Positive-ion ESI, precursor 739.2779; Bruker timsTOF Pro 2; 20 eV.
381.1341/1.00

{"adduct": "[2M+Na]+", "formula": "C18H19FN4O3", "rdbe": "11"}
